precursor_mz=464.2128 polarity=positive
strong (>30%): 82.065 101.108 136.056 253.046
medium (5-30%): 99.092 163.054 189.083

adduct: [M+H]+
formula: C22H30FN5O3S
precursor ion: C22H31FN5O3S+
fragments: 189.083 C11H10FN2+, 101.108 C5H13N2+, 99.092 C5H11N2+, 82.065 C5H8N+
smiles: Cc1nn(-c2ccc(F)cc2)c(C)c1S(=O)(=O)N1CCC(C(=O)N2CCN(C)CC2)CC1
name: 1-(1-{[1-(4-FLUOROPHENYL)-3,5-DIMETHYL-1H-PYRAZOL-4-YL]SULFONYL}PIPERIDINE-4-CARBONYL)-4-METHYLPIPERAZINE
instrument: Orbitrap ID-X
collision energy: NCE 60%
